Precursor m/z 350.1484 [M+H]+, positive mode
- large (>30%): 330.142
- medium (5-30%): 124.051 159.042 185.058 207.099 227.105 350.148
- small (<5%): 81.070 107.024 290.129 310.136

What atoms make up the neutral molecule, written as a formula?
C18H18F3N3O
What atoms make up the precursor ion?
C18H19F3N3O+
What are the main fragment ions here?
330.142 C18H18F2N3O+; 227.105 C13H14F3+; 124.051 C5H6N3O+
Which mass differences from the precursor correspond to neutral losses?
FH (hydrogen fluoride) to 330.142
Annotation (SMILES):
c1cnc(C(=O)NCC2(c3cccc(C(F)(F)F)c3)CCCC2)cn1
Instrument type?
Bruker timsTOF Pro 2
Collision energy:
20 eV
Collision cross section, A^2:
175.7
